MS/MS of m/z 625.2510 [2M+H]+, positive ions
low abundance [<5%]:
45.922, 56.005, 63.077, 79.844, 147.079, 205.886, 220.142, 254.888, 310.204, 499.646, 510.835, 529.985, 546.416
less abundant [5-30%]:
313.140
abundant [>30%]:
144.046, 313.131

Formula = C16H16N4O3
Fragments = 313.131 C16H17N4O3+; 144.046 C9H6NO+
Name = N-[(3S,4S)-4-(1H-pyrazol-4-yloxy)oxolan-3-yl]-1H-indole-7-carboxamide
Smiles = O=C(NC1COCC1Oc1cn[nH]c1)c1cccc2cc[nH]c12
Instrument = Bruker timsTOF Pro 2
Collision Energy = 20/40/60 eV combined
Ccs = 231.8
